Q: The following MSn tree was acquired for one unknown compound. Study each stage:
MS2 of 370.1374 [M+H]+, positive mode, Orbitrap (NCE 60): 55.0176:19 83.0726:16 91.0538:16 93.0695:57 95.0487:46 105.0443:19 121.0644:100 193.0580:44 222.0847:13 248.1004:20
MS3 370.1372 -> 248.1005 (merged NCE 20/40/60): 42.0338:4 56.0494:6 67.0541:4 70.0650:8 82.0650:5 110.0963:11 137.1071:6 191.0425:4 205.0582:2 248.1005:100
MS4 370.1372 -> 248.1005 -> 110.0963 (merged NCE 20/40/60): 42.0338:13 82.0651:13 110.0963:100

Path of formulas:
C17H19F3N3O3+ -(C7H6O2)-> C10H13F3N3O+ -(C3HF3N2O)-> C7H12N+
Best-fit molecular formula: C17H18F3N3O3. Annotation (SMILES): CC(Oc1ccccc1)C(=O)N1CCCC(c2nnc(C(F)(F)F)o2)C1.
